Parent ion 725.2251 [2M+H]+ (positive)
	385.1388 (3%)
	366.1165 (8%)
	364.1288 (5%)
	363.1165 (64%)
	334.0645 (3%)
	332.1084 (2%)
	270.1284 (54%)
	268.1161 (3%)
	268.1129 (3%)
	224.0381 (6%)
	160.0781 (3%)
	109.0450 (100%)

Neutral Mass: 362.1100
Formula: C18H19FN2O3S
Fragments: 224.0381 C10H10NO3S+, 109.0450 C7H6F+
Diagnostic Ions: 109.0450 = fluorobenzyl
Groups: lactam; sulfonamide; benzene ring; aryl fluoride
Smiles: CN(Cc1ccccc1F)S(=O)(=O)c1ccc(N2CCCC2=O)cc1
Instrument: Bruker timsTOF Pro 2
Collision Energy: 40 eV
